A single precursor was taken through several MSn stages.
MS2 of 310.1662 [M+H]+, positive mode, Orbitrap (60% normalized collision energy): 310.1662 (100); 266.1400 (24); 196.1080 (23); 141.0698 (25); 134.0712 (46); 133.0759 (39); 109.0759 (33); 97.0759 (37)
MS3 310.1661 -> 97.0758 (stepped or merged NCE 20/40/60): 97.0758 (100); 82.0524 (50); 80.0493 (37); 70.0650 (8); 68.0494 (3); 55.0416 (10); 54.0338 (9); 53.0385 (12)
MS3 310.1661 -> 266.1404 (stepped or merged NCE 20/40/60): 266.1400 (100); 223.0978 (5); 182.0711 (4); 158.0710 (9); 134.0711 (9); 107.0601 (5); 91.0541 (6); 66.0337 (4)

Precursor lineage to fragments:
C17H20N5O+ -(C2H4O)-> C15H16N5+
1. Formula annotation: C17H19N5O
2. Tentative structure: Cc1ccc(-c2nc3nc(C)cc(N4CCOCC4)n3n2)cc1
3. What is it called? 4-[5-methyl-2-(4-methylphenyl)-[1,2,4]triazolo[1,5-a]pyrimidin-7-yl]morpholine
